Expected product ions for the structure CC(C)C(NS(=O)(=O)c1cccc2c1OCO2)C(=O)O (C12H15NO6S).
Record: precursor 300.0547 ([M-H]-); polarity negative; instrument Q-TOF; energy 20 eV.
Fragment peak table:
TALL (>30%): 300.055; 184.991; 200.002 | MEDIUM (5-30%): 121.030; 91.020
